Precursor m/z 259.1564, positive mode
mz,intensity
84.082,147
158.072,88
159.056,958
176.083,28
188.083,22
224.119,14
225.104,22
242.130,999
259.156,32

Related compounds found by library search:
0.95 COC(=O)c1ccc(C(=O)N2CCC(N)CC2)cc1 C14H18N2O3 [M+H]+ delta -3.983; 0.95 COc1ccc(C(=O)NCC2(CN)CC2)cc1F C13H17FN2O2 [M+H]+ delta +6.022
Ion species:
[M+H]+
What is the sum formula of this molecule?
C14H18N4O
Annotate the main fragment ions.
242.130 C14H16N3O+; 159.056 C9H7N2O+; 84.082 C5H10N+
Molecular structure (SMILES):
Cc1ccc2[nH]nc(C(=O)NC(CN)C3CC3)c2c1
Instrument:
Bruker timsTOF Pro 2
Collision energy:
20 eV
